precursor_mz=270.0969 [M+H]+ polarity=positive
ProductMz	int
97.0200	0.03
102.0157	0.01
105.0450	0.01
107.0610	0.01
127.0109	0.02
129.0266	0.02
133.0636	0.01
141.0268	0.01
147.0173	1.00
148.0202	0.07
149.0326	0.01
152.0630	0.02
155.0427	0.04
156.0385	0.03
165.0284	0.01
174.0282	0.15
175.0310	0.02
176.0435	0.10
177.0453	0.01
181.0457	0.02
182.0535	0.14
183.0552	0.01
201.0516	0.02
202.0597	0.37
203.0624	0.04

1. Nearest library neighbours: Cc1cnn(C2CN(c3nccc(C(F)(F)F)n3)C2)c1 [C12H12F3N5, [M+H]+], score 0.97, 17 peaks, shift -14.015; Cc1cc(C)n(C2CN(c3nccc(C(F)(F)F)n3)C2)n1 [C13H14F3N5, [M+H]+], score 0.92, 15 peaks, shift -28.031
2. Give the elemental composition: C11H10F3N5
3. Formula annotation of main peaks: 202.0597 C8H7F3N3+, 174.0282 C6H3F3N3+, 147.0173 C5H2F3N2+
4. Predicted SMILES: FC(F)(F)c1ccnc(N2CC(n3cccn3)C2)n1
5. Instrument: Bruker timsTOF Pro 2
6. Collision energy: 40 eV
7. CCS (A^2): 155.4
